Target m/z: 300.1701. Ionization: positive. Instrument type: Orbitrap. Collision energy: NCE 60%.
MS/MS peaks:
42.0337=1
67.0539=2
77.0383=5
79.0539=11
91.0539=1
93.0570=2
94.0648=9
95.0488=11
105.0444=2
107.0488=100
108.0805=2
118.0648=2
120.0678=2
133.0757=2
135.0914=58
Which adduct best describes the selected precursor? [M+H]+. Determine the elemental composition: C17H21N3O2. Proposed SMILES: CN(Cc1cccc(O)c1)C(=O)C1CCc2cnn(C)c2C1.
